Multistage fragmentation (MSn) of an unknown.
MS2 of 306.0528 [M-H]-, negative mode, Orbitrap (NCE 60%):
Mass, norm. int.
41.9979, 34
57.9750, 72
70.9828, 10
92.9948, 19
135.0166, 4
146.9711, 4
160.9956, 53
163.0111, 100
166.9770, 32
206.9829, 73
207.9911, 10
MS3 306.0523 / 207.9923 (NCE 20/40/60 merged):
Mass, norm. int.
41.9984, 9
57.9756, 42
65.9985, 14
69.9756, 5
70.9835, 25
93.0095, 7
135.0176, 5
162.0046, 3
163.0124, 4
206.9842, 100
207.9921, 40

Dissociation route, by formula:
C11H11F3N3O2S-, minus C5H8NO gives C6H3F3N2OS-
Formula	C11H12F3N3O2S
Smiles	O=C(CSc1nc(=O)cc(C(F)(F)F)[nH]1)N1CCCC1
